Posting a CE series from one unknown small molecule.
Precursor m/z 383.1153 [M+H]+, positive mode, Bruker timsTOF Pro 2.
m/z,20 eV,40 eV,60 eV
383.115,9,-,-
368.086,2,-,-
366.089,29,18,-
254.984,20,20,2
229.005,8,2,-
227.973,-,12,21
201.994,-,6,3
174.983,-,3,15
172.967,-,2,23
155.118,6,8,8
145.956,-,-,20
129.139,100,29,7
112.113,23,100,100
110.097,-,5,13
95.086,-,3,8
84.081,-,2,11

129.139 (C7H17N2+) dominates at low energy and 112.113 (C7H14N+) at high energy.
fragments: 366.089 C16H18Cl2N5O+, 254.984 C9H5Cl2N4O+, 145.956 C5H2Cl2N+, 129.139 C7H17N2+, 112.113 C7H14N+, 110.097 C7H12N+, 84.081 C5H10N+
formula: C16H20Cl2N6O
smiles: CC1CCCN(C(=O)Nc2cnn(-c3ncc(Cl)cc3Cl)c2)C1CN
